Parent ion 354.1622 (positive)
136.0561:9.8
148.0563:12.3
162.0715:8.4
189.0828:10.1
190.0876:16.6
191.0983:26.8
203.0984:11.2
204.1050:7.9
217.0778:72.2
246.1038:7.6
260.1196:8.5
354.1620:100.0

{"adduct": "[M+H]+", "neutral_mass": "353.1540", "formula": "C20H20FN3O2", "fragments": "217.0778 C12H10FN2O+, 191.0983 C11H12FN2+, 189.0828 C11H10FN2+", "smiles": "Cc1nn(-c2ccc(F)cc2)c(C)c1C(=O)NCCOc1ccccc1", "instrument": "Bruker timsTOF Pro 2", "collision_energy": "20/40/60 eV combined", "ccs": "190.6"}
